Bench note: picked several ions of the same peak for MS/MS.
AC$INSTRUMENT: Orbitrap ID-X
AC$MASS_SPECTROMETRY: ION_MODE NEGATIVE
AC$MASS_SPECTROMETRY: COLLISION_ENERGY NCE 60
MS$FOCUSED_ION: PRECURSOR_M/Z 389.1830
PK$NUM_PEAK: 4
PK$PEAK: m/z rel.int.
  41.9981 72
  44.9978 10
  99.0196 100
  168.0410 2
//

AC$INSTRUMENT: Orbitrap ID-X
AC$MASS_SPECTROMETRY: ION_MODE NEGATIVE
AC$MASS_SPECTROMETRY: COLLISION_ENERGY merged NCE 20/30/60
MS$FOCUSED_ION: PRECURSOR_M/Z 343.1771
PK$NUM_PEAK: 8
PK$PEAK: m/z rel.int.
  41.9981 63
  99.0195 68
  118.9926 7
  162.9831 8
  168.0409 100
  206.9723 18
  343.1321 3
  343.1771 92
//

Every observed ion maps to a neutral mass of 344.1848 from 389.1830 as [M+HCOO]-, 344.1844 from 343.1771 as [M-H]-.
1. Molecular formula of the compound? C18H24N4O3
2. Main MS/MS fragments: from the [M+HCOO]- precursor, 99.0196 C3H3N2O2-, 41.9981 CNO-
3. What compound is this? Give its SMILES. O=C(NCCN1C(=O)CNC1=O)N1CCC(Cc2ccccc2)CC1
